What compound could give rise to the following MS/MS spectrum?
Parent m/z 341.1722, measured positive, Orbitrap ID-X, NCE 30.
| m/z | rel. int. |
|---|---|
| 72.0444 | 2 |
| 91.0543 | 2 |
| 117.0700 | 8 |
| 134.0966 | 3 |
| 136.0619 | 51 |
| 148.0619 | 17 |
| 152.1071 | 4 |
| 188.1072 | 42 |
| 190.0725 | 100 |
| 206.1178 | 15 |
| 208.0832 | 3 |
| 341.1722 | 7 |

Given [M+H]+, one obtains M = 341.1722 - 1.0073 = 340.1649 Da.
Searched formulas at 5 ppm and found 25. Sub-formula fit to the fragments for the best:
C17H20N6O2 +0.4 ppm, 100%
C14H29FN2O2S2 -1.5 ppm, 41%
C17H28N2OS2 +1.8 ppm, 65%
C14H21FN6O3 -2.9 ppm, 100%
C12H21ClN10 +3.0 ppm, 50%
Fragment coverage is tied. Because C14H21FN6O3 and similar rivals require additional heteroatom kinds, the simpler C17H20N6O2 is chosen (+0.4 ppm; RDBE 11).
Annotated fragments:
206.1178 C12H16NO2+, loss of C5H5N5
190.0725 C8H8N5O+, loss of C9H13NO
188.1072 C12H14NO+, loss of C5H7N5O
152.1071 C9H14NO+, loss of C8H7N5O
148.0619 C6H6N5+, loss of C11H15NO2
136.0619 C5H6N5+, loss of C12H15NO2; protonated adenine
134.0966 C9H12N+, loss of C8H9N5O2
117.0700 C9H9+, loss of C8H12N6O2
For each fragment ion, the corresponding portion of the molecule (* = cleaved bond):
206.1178 *CCC(=O)NC(CO)Cc1ccccc1
190.0725 *C(=O)CCNc1ncnc2nc[nH]c12
188.1072 *CCC(=O)NC(C*)Cc1ccccc1
152.1071 *NC(CO)Cc1ccccc1
Taken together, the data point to O=C(CCNc1ncnc2nc[nH]c12)NC(CO)Cc1ccccc1 (C17H20N6O2).
No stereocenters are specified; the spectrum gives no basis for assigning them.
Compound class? Organic acids and derivatives / Carboxylic acids and derivatives
